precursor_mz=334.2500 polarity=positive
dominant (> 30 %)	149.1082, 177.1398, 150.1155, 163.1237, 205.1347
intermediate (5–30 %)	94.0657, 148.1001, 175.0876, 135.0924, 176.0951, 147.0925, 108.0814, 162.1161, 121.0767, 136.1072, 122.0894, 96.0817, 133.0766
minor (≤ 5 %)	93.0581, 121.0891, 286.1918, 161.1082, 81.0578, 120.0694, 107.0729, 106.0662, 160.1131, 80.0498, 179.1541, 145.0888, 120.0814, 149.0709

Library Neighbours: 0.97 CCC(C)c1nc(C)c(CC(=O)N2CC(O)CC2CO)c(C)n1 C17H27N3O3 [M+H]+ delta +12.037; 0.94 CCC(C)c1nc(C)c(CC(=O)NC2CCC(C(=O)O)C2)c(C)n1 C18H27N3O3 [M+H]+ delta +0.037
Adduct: [M+H]+
Candidate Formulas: C17H36NO3P (-1.7 ppm), C18H36ClNO2 (-2.2 ppm), C19H31N3O2 (+3.3 ppm), C14H32ClN7 (+5.9 ppm), C14H29F2N7 (-7.6 ppm); 10 CHNOPSFCl formulas within 10 ppm
Formula: C19H31N3O2
Smiles: c1(CC(=O)N2CCCC(C)(O)CC2)c(C)nc(C(C)CC)nc1C
Instrument: Bruker timsTOF Pro 2
Collision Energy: 60 eV
Ccs: 188.0
